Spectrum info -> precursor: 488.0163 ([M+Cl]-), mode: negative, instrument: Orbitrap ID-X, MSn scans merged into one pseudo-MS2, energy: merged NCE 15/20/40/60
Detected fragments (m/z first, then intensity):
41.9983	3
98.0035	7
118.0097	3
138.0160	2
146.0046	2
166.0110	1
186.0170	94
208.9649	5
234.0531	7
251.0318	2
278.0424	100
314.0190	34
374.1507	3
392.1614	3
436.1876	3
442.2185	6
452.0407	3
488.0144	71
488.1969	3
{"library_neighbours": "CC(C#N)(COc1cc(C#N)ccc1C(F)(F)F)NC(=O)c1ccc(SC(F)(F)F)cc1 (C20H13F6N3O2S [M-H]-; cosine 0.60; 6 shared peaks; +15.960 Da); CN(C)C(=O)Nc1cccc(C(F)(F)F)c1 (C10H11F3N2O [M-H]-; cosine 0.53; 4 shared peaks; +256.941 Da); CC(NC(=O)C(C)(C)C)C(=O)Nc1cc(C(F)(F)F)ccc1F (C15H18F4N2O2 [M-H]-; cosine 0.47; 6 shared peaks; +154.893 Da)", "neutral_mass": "453.0469", "formula": "C18H13F6NO4S", "precursor_ion": "C18H13ClF6NO4S-", "fragments": "234.0531 C13H7F3N-; 186.0170 C8H3F3NO-; 98.0035 C7N-", "smiles": "N#Cc1c(Oc2cccc(OS(=O)(=O)CCCC(F)(F)F)c2)cccc1C(F)(F)F", "name": "BAY 59-3074"}
